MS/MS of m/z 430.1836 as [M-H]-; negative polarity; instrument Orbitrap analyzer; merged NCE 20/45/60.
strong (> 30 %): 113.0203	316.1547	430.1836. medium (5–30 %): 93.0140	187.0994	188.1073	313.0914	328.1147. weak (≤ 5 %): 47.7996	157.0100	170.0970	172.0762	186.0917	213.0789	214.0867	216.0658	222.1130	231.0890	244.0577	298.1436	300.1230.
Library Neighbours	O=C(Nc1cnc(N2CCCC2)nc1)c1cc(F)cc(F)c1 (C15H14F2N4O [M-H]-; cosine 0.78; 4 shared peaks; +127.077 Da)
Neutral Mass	431.1908
Candidate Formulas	C24H27F2NO4 (+0.1 ppm), C17H33ClF2N3O3P (-1.7 ppm), C18H28F2N5O3P (+2.5 ppm), C12H30N7O8P (+3.5 ppm); 62 CHNOPSFCl formulas within 5 ppm
Formula	C24H27F2NO4
Groups	ester; ketone; benzene ring; aryl fluoride
Smiles	CC1=C(C(=O)OCC2CCCO2)C(c2ccc(F)c(F)c2)C2=C(CC(C)(C)CC2=O)N1
